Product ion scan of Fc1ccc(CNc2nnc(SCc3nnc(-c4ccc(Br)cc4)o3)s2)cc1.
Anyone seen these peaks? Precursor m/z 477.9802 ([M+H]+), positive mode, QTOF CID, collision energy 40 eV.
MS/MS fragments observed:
102.047 <0.06> 109.045 <1.00>(C7H6F+) 180.965 <0.12> 182.945 <0.22> 210.050 <0.06>(C9H9FN3S+)
Ion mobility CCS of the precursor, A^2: 211.5
